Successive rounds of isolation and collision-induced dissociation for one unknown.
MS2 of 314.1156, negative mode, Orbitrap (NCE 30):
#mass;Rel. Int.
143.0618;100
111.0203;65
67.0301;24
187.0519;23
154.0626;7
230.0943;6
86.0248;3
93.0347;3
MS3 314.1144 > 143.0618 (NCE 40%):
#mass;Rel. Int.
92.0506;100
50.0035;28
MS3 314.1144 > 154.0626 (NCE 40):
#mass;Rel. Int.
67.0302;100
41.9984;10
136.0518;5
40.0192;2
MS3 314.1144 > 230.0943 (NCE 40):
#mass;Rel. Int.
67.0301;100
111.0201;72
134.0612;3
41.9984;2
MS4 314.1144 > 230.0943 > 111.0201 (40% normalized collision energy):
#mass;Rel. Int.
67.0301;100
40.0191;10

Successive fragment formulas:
C16H16N3O4- -(C7H9NO4)-> C9H7N2-
C16H16N3O4- -(C10H8O2)-> C6H8N3O2-
C16H16N3O4- -(C4H4O2)-> C12H12N3O2-
adduct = [M-H]-
formula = C16H17N3O4
smiles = O=C(O)CC1CN(C(=O)c2cncn2-c2ccccc2)CCO1
name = 2-[4-(1-phenyl-1H-imidazole-5-carbonyl)morpholin-2-yl]acetic acid
